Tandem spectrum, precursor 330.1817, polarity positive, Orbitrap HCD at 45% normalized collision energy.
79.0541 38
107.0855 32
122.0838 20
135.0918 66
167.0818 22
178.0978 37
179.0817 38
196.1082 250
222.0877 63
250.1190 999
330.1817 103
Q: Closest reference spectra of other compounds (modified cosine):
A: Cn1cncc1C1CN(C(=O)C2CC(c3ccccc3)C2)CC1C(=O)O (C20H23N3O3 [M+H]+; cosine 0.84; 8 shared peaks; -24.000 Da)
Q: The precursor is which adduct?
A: [M+H]+
Q: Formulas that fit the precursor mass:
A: C18H23N3O3 (+1.5 ppm), C12H29Cl2N5O (-1.5 ppm), C15H24FN3O4 (-2.0 ppm), C17H28ClNO3 (-4.1 ppm); 17 CHNOPSFCl formulas within 5 ppm
Q: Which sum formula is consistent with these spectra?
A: C18H23N3O3
Q: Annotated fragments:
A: 250.1190 C12H16N3O3+; 196.1082 C9H14N3O2+; 135.0918 C8H11N2+
Q: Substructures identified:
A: carboxylic acid, amide, pyrrolidine, imidazole
Q: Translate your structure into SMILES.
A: Cn1cncc1C1CN(C(=O)C2CC3C=CC2CC3)CC1C(=O)O
